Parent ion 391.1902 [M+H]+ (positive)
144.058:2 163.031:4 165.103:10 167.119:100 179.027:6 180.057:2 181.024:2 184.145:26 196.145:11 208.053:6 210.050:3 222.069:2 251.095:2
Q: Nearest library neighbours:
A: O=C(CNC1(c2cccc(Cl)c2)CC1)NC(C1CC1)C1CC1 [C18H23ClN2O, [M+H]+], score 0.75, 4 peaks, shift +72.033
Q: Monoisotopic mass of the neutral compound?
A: 390.1823
Q: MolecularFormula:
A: C20H27ClN4O2
Q: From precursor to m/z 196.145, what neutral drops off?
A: C10H10ClNO
Q: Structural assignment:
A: C12CCCCN1C(=O)N(CCNC(=O)C1CNCC1c1ccc(Cl)cc1)C2
Q: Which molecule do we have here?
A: rac-(3R,4S)-4-(4-chlorophenyl)-N-(2-{3-oxo-octahydroimidazo[1,5-a]pyridin-2-yl}ethyl)pyrrolidine-3-carboxamide
Q: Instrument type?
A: Bruker timsTOF Pro 2
Q: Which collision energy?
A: 40 eV
Q: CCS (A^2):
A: 194.9
